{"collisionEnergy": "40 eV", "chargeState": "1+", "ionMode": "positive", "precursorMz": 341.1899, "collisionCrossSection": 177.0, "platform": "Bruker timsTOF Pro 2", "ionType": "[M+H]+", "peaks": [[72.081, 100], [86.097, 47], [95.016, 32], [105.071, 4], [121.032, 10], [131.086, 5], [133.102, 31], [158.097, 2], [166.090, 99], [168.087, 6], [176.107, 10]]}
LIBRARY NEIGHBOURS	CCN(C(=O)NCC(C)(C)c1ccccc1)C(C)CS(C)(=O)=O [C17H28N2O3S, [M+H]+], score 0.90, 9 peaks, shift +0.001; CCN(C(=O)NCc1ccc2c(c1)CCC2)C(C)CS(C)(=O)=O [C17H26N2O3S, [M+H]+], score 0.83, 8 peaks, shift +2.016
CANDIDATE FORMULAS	C15H22F2N6O (+0.9 ppm), C17H28N2O3S (+1.6 ppm), C9H25ClN10O2 (-7.1 ppm); 40 CHNOPSFCl formulas within 10 ppm
FORMULA	C17H28N2O3S
SMILES	CCN(C(=O)NCCc1ccc(C)cc1C)C(C)CS(C)(=O)=O
